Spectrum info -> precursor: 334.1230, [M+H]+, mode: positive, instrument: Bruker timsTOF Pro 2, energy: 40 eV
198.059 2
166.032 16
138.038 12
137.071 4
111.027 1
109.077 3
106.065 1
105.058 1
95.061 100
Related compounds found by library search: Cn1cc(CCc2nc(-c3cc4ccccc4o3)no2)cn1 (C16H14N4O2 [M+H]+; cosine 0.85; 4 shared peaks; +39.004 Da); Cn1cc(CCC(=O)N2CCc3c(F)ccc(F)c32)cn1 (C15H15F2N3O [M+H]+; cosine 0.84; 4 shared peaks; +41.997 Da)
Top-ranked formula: C16H19N3O3S
What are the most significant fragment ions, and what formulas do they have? 166.032 C8H8NOS+; 138.038 C7H8NS+; 137.071 C7H9N2O+; 95.061 C5H7N2+
Neutral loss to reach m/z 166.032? C8H12N2O2
Annotated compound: methyl 4-cyclopropyl-2-[3-(1-methyl-1H-pyrazol-4-yl)propanamido]thiophene-3-carboxylate
Molecular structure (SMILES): n1(C)cc(CCC(=O)Nc2scc(C3CC3)c2C(=O)OC)cn1
